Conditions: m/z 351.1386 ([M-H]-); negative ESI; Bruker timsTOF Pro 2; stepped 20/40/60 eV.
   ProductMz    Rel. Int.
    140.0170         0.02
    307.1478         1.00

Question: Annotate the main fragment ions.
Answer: 307.1478 C16H23N2O2S-
Question: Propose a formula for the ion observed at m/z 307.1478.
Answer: C16H23N2O2S-
Question: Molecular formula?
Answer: C17H24N2O4S
Question: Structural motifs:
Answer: carboxylic acid, amide, methoxy, tertiary amine, pyrrolidine, thiophene
Question: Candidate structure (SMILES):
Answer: COC1CCN(C2CCCC2N(C)C(=O)c2ccc(C(=O)O)s2)C1
